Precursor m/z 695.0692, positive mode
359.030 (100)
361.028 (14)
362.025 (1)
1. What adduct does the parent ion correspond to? [2M+Na]+
2. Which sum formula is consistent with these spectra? C15H13FN2O2S2
3. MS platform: Bruker timsTOF Pro 2
4. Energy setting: stepped 20/40/60 eV
5. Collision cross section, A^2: 243.9
